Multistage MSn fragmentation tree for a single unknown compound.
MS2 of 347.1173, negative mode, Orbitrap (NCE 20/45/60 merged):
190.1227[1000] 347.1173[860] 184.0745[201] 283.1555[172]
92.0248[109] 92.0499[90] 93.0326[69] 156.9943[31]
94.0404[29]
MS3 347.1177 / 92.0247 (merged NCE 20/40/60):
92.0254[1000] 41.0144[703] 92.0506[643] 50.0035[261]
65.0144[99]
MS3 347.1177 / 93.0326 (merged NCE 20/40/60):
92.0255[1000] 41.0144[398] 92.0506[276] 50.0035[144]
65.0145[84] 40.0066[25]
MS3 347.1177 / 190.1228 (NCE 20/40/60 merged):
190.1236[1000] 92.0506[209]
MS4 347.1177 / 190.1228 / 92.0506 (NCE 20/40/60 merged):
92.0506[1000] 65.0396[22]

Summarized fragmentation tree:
C16H19N4O3S-, minus C12H17NO3S gives C4H2N3-
C16H19N4O3S-, minus C12H16NO3S gives C4H3N3-
C16H19N4O3S-, minus C4H3N3O2S gives C12H16NO-, minus C6H10O gives C6H6N-
- Which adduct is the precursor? [M-H]-
- State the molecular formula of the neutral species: C16H20N4O3S
- Identify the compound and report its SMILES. CCC(C)(C)C(=O)Nc1ccc(S(=O)(=O)Nc2ncccn2)cc1
